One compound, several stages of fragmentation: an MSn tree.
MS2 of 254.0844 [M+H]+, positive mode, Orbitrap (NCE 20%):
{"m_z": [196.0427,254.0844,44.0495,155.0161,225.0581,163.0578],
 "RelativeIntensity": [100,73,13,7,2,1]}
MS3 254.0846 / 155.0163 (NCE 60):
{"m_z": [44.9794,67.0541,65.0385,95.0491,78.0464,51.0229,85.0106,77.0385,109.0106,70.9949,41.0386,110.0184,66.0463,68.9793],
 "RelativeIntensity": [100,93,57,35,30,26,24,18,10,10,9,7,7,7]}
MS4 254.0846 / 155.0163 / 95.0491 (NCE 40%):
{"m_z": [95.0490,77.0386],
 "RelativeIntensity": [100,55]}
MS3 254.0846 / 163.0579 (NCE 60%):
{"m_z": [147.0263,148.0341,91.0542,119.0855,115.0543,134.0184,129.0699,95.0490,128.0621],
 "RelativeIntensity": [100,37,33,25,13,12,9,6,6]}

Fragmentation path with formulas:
C12H16NO3S+, minus C5H9NO gives C7H7O2S+, minus COS gives C6H7O+
C12H16NO3S+, minus C2H5NO3 gives C10H11S+
What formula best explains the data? C12H15NO3S. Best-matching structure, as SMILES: O=C(O)c1cc2c(s1)C1(CCNCC1)OCC2.
